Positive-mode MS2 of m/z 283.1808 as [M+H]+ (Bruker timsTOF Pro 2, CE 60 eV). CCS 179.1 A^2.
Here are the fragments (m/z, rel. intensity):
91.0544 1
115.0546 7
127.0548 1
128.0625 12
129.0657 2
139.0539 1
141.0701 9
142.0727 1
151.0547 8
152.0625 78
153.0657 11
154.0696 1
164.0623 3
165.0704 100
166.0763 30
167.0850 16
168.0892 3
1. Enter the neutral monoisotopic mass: 282.1732
2. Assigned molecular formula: C18H22N2O
3. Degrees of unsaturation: 9
4. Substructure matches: amide; secondary amine; benzene ring
5. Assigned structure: CC(C)NC(=O)CNCc1cccc(-c2ccccc2)c1
